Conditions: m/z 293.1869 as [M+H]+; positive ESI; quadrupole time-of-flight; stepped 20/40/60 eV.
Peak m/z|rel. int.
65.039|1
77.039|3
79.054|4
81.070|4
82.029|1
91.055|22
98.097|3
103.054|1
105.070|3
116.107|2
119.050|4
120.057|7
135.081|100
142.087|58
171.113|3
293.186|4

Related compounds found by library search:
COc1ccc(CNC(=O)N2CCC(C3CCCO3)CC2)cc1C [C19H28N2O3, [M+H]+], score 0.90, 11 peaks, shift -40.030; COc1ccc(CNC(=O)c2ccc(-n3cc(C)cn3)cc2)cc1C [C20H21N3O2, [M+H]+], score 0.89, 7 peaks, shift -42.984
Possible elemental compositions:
C13H25FN2O4 (-0.7 ppm), C9H24N8OS (+0.8 ppm), C14H29O4P (-2.5 ppm), C16H24N2O3 (+3.2 ppm), C16H24F4 (-6.1 ppm); 14 CHNOPSFCl formulas within 10 ppm
Proposed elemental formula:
C16H24N2O3
For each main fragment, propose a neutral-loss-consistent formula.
142.087 C7H12NO2+, 135.081 C9H11O+, 120.057 C8H8O+, 91.055 C7H7+, 79.054 C6H7+
Diagnostic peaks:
91.055 = benzyl/tropylium; 77.039 = phenyl
Please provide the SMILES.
COc1ccc(CNC(=O)N2CC(C)C(CO)C2)cc1C
